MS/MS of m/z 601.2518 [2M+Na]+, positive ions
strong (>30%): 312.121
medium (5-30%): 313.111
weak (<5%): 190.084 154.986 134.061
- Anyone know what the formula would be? C16H19NO4
- SMILES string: COC1(C(=O)O)CCN(C(=O)C2Cc3ccccc3C2)C1
- Which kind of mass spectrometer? Bruker timsTOF Pro 2
- Energy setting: 60 eV
- CCS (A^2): 225.8
